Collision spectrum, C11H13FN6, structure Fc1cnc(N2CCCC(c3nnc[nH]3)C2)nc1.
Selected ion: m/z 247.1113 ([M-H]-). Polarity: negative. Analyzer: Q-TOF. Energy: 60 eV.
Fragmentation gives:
Low abundance, 0-5%: m/z 107.036, 122.075, 136.031
Less abundant, 5-30%: m/z 85.020, 92.025, 94.041, 106.041, 107.048, 108.057, 118.042, 120.057, 126.047
Abundant, 30-100%: m/z 81.033, 112.032
